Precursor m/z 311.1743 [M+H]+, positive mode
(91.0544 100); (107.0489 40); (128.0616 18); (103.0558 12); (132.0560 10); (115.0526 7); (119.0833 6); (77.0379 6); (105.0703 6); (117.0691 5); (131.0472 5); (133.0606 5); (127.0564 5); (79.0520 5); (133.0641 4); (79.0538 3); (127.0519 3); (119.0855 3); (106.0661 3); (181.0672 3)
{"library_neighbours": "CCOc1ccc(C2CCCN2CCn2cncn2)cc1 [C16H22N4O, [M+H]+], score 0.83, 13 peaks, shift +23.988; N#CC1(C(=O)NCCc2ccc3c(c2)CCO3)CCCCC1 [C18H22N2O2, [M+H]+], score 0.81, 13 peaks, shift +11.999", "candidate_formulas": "C14H22F4N2O (+0.6 ppm), C19H22N2O2 (-3.6 ppm), C11H24ClFN6O (-4.5 ppm), C14H28ClFN2S (+7.9 ppm), C17H27O3P (-8.9 ppm); 25 CHNOPSFCl formulas within 10 ppm", "formula": "C19H22N2O2", "fragments": "128.0616 C10H8+, 107.0489 C7H7O+, 91.0544 C7H7+", "smiles": "C=CCOc1ccc(CN(C)C(C(N)=O)c2ccccc2)cc1", "instrument": "Bruker timsTOF Pro 2", "collision_energy": "60 eV", "ccs": "179.0"}
